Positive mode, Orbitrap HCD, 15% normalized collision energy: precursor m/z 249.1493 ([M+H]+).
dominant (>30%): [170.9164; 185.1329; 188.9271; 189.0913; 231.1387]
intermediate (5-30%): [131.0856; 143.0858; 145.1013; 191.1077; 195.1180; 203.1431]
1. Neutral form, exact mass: 248.1412
2. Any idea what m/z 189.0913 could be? C12H13O2+
3. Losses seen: H2O (water) to 231.1387; CH2O2 (formic acid (or H2O + CO)) to 203.1431
4. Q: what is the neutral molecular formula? C15H20O3
5. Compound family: Prenol lipids / Terpene lactones
6. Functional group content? lactone, epoxide
7. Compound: Arteannuin B
8. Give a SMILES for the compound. C1(C)CCC2C(=C)C(=O)OC23C1CCC1(C)OC13
